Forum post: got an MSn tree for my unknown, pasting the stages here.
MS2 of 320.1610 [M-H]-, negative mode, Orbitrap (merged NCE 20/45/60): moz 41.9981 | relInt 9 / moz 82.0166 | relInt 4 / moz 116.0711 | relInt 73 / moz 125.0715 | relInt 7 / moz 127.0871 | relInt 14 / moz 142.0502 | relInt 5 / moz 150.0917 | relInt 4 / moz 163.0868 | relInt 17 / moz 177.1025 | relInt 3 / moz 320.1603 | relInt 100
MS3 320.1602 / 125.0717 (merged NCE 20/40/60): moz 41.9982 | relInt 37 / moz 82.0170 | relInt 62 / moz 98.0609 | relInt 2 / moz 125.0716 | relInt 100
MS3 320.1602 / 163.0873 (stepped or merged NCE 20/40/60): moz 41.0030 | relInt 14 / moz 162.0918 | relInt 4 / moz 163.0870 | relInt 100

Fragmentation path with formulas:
C16H22N3O4-, minus C7H11NO3 gives C9H11N2O-
Formula: C16H23N3O4
Smiles: CC(C)C(NC(=O)Cn1nc2c(cc1=O)CCCCC2)C(=O)O
